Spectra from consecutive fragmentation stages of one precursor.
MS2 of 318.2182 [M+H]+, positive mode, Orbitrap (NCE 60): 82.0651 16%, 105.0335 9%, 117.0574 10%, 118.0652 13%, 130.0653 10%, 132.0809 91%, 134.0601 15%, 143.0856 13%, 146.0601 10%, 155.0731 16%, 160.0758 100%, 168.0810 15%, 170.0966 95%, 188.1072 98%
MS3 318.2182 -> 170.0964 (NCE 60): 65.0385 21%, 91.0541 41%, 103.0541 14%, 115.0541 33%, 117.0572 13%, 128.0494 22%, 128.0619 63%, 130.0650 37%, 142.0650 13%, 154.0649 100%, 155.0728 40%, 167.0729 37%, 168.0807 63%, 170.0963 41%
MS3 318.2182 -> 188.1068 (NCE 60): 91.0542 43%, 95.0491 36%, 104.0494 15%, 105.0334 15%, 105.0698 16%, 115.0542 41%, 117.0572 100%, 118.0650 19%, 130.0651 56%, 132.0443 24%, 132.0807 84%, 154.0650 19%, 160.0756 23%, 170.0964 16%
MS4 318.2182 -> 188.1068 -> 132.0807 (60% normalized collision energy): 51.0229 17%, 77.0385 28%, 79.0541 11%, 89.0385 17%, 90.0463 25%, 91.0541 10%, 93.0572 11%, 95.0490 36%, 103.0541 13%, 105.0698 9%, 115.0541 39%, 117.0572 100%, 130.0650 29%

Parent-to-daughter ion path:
C18H28N3O2+ -(C6H16N2O2)-> C12H12N+
C18H28N3O2+ -(C6H14N2O)-> C12H14NO+ -(C3H4O)-> C9H10N+
1. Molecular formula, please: C18H27N3O2
2. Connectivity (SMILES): CN1CCOC(CNC(=O)c2ccccc2N2CCCCC2)C1
